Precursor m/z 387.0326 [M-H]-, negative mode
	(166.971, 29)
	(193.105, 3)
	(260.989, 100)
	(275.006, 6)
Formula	C17H13ClN4O3S
Groups	amide, imide, urea, benzene ring, thiophene, pyrimidine, aryl chloride
Smiles	C1CN(C(=O)COc2ncnc3scc(-c4ccc(Cl)cc4)c23)C(=O)N1
Instrument	Bruker timsTOF Pro 2
Collision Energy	60 eV
Ccs	194.8
